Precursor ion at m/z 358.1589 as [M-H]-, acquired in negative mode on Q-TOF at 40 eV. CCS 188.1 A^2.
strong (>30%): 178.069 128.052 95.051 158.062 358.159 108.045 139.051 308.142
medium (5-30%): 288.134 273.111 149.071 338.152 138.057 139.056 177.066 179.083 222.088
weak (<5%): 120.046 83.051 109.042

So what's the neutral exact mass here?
359.1657
Best-matching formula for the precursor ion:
C16H22F2N3O4-
MS2 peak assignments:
178.069 C7H10F2NO2-, 158.062 C7H9FNO2-, 128.052 C6H7FNO-
What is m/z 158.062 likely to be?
C7H9FNO2-
What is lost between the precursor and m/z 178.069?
C9H12N2O2
Candidate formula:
C16H23F2N3O4
Determine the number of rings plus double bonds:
6
Please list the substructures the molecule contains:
amide, alcohol
Give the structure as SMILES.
Cc1noc(C2CC(O)C(CNC(=O)C(F)(F)C3CCOCC3)C2)n1
